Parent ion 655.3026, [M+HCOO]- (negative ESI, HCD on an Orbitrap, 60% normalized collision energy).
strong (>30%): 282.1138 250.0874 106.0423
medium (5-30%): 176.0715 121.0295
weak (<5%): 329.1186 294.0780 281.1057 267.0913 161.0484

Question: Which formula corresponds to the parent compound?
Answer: C37H42N2O6
Question: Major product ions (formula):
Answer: 282.1138 C17H16NO3-; 250.0874 C16H12NO2-; 106.0423 C7H6O-
Question: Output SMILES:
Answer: COc1cc2c(cc1OC)C(Cc1ccc(O)c(Oc3cc4c(cc3OC)CCN(C)C4Cc3ccc(O)cc3)c1)N(C)CC2
Question: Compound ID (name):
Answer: Liensinine
Question: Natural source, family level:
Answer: Nelumbonaceae
